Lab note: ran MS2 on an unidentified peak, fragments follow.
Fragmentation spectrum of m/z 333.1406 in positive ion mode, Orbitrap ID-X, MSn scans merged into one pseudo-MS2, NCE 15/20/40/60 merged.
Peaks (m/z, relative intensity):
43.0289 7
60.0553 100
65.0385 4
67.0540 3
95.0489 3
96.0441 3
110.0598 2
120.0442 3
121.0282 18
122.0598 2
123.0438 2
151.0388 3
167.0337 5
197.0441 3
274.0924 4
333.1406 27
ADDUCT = [M+H]+
FORMULA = C12H20N4O7
GROUPS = carboxylic acid; amide; alcohol; guanidine
SMILES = CC(=O)NC1C(N=C(N)N)C=C(C(=O)O)OC1C(O)C(O)CO
NAME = Zanamivir
